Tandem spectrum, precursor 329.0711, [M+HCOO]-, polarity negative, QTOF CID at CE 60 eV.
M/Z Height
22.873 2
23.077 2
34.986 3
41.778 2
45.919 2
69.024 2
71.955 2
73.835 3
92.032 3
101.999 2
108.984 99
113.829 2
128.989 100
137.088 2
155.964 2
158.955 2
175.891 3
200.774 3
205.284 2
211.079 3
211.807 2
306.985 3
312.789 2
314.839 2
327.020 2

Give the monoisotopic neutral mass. 284.0728. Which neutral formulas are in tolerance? C13H14ClFN2O2 (+0.4 ppm), C14H18ClO2P (-1.4 ppm), C10H15ClF2N2O3 (-3.6 ppm); 39 CHNOPSFCl formulas within 10 ppm. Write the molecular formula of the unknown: C13H14ClFN2O2. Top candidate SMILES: CC1CN(C(=O)c2ccc(Cl)c(F)c2)CC1C(N)=O.
